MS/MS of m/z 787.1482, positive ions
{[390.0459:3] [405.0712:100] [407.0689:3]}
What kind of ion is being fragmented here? [2M+Na]+
Which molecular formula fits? C20H18N2O2S2
double_bond_equivalents: 13
Instrument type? Bruker timsTOF Pro 2
CE: 60 eV
CCS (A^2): 269.8
